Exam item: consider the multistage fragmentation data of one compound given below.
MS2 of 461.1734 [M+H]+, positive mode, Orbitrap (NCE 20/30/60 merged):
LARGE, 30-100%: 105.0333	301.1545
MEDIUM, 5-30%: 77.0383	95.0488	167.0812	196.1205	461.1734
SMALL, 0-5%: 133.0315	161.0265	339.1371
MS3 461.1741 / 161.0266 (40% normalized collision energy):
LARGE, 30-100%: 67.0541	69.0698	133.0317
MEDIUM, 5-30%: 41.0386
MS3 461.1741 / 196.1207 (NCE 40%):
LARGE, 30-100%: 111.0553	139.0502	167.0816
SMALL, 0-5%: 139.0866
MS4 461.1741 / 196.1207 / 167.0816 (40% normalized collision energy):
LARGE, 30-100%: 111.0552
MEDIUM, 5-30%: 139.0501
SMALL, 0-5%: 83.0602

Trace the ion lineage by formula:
C23H29N2O6S+, minus C17H20N2O3 gives C6H9O3S+
C23H29N2O6S+, minus C13H13O4S gives C10H16N2O2+, minus C2H5 gives C8H11N2O2+
Which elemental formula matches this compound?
C23H28N2O6S
Connectivity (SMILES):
CCOc1cc(NC(=O)c2ccccc2)c(OCC)cc1NC(=O)CC1CCS(=O)(=O)C1
